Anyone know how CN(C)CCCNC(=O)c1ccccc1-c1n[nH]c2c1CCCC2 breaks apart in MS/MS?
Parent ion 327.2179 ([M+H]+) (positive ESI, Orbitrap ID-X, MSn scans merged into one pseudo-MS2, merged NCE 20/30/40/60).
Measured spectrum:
dominant [over 30%] | 207.0916 [C14H11N2+]	225.1022 [C14H13N2O+]	282.1601 [C17H20N3O+]	327.2175 [C19H27N4O+]
intermediate [5 to 30%] | 58.0650 [C3H8N+]	86.0962 [C5H12N+]	103.1227 [C5H15N2+]	182.0712 [C11H8N3+]	183.0552 [C11H7N2O+]	192.0681 [C13H8N2+]	224.1182 [C14H14N3+]
minor [up to 5%] | 155.0602 [C10H7N2+]
